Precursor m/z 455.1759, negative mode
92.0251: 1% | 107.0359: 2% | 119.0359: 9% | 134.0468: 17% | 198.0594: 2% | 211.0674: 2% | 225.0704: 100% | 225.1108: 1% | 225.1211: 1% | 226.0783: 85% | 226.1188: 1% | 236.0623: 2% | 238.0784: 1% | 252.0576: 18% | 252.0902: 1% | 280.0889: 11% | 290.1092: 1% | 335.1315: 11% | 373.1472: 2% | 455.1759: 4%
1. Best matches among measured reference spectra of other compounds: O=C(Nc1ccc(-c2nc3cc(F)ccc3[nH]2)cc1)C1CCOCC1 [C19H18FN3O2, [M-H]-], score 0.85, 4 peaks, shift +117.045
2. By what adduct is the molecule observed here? [M-H]-
3. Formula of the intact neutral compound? C24H21FN8O
4. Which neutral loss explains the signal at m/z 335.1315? C5H4N4
5. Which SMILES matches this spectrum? O=C(Nc1ccc2nc(-c3cccc(F)c3)[nH]c2c1)C1CCN(c2ccc3nncn3n2)CC1
6. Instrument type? Orbitrap ID-X
7. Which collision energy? NCE 60%
